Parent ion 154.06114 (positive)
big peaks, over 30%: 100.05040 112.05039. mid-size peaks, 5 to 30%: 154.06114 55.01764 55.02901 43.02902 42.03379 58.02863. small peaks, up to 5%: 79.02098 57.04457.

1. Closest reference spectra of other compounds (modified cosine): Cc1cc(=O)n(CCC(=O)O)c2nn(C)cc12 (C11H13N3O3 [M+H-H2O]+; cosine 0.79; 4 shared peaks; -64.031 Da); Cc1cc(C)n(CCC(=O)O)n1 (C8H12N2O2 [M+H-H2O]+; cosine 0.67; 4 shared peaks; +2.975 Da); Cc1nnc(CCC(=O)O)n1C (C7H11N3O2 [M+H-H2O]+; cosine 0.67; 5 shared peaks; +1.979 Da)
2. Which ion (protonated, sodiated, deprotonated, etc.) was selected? [M+H-H2O]+
3. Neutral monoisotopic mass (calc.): 171.0644
4. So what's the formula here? C6H9N3O3
5. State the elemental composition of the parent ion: C6H8N3O2+
6. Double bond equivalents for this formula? 4
7. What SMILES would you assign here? Cn1cnn(CCC(=O)O)c1=O
8. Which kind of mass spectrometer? Orbitrap ID-X, MSn scans merged into one pseudo-MS2
9. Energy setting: stepped or merged NCE 15/20/40/60
